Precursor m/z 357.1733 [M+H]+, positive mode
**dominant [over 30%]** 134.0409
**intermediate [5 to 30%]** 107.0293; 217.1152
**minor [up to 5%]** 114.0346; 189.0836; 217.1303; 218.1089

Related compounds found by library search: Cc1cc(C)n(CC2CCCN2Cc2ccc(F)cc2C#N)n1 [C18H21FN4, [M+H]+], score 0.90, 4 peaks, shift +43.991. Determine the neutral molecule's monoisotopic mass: 356.1649. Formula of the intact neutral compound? C19H21FN4O2. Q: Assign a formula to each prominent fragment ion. 217.1152 C13H14FN2+, 134.0409 C8H5FN+, 107.0293 C7H4F+. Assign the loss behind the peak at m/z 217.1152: C6H8N2O2. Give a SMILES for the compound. N#Cc1ccc(F)c(CN2CCCCC2c2nnc(C3CCCO3)o2)c1. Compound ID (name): 4-fluoro-3-[(2-{5-[(2R)-oxolan-2-yl]-1,3,4-oxadiazol-2-yl}piperidin-1-yl)methyl]benzonitrile. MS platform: Bruker timsTOF Pro 2. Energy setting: 60 eV. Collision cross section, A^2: 201.2.
